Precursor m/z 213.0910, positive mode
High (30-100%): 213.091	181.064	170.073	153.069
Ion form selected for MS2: [M+H-H2O]+. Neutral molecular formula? C14H14O3. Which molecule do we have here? Kawain. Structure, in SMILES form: O1C(=O)C=C(OC)CC1C=Cc1ccccc1. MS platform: Orbitrap ID-X. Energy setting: NCE 30.
